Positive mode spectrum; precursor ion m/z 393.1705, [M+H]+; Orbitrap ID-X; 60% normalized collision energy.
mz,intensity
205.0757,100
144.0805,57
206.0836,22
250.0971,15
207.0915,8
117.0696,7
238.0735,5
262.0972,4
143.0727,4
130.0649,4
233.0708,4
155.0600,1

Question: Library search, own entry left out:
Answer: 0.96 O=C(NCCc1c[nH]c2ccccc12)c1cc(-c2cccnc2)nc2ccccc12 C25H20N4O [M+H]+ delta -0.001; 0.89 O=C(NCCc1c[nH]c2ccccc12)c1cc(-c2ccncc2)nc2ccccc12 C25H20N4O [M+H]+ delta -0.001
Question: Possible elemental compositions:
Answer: C25H20N4O (-1.2 ppm), C17H22ClFN8 (-2.0 ppm), C12H28N2O12 (-2.6 ppm), C14H30F2N2O4S2 (+4.4 ppm); 59 CHNOPSFCl formulas within 5 ppm
Question: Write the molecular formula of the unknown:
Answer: C25H20N4O
Question: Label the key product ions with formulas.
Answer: 250.0971 C15H12N3O+, 207.0915 C14H11N2+, 206.0836 C14H10N2+, 205.0757 C14H9N2+, 144.0805 C10H10N+
Question: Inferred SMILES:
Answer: O=C(NCCc1c[nH]c2ccccc12)c1cc(-c2ccccn2)nc2ccccc12
